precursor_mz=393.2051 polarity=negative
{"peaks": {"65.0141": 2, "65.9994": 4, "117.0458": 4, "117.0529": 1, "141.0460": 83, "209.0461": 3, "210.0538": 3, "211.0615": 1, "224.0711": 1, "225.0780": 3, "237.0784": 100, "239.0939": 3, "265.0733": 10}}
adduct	[M-H]-
formula	C21H26N6O2
fragments	265.0733 C14H9N4O2-; 237.0784 C13H9N4O-; 225.0780 C12H9N4O-; 209.0461 C11H5N4O-
rdbe	12
smiles	CC1CCC(CNC(=O)CCc2nc3c(cnn3-c3ccccc3)c(=O)[nH]2)N1C
instrument	Bruker timsTOF Pro 2
collision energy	60 eV
ccs	200.0
